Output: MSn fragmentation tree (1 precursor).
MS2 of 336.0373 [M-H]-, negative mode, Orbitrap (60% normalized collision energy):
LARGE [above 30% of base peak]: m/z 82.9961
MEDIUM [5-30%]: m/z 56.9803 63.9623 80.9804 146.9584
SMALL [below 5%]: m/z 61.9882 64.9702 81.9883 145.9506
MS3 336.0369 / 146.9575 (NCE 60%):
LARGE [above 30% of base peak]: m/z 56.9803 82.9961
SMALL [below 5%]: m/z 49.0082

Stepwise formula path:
C15H14NO4S2-, minus C11H11NO2 gives C4H3O2S2-
formula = C15H15NO4S2
smiles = C1(N(Cc2ccccc2)S(=O)(=O)c2csc(C(=O)O)c2)CC1
